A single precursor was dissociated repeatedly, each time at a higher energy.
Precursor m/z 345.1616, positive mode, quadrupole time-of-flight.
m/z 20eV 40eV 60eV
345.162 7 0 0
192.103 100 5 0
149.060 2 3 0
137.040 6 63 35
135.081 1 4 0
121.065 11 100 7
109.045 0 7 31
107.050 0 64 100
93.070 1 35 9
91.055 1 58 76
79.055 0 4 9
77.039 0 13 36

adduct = [M+H]+
formula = C19H21FN2O3
smiles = CCNC(=O)COc1cccc(CNC(=O)c2cc(C)ccc2F)c1
name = N-({3-[(ethylcarbamoyl)methoxy]phenyl}methyl)-2-fluoro-5-methylbenzamide
